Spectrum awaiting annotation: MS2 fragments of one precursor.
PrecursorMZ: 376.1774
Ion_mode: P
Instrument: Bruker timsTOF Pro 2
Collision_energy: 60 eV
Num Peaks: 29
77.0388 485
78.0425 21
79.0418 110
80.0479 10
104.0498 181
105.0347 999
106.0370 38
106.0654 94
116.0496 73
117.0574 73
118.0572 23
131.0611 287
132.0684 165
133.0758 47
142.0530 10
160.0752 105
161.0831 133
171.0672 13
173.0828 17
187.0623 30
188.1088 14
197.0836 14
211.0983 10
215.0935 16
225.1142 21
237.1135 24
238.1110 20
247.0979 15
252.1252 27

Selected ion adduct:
[M+H]+
Deduce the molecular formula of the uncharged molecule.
C21H21N5O2
Tentative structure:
O=C(Nc1cc(-c2ccncc2)n[nH]1)C1CCN(C(=O)c2ccccc2)CC1
